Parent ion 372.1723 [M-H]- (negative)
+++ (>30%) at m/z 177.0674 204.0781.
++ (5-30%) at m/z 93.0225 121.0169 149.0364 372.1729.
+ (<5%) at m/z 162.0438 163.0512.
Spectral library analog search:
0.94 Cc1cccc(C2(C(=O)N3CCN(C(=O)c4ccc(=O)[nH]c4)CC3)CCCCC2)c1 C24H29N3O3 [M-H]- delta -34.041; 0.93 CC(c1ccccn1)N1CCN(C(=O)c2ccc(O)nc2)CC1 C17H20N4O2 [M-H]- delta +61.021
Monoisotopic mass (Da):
373.1790
Which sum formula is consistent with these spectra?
C23H23N3O2
What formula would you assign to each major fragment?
204.0781 C10H10N3O2-, 177.0674 C9H9N2O2-, 149.0364 C7H5N2O2-
Does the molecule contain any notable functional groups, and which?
amide; tertiary amine; benzene ring; pyridine; piperazine
Inferred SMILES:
O=C(c1ccc(O)nc1)N1CCN(C(c2ccccc2)c2ccccc2)CC1
Instrument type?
Bruker timsTOF Pro 2
Energy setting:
40 eV
CCS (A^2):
207.3
